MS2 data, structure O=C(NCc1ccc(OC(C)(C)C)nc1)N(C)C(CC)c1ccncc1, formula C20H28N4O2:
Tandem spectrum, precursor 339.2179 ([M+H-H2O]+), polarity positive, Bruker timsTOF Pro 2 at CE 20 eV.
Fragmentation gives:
135.056 | 0.06 [C7H7N2O+]
149.108 | 0.05 [C9H13N2+]
191.118 | 0.02 [C11H15N2O+]
254.129 | 0.06 [C15H16N3O+]
283.157 | 1.00 [C16H19N4O+]
339.219 | 0.97 [C20H27N4O+]
CCS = 204.8
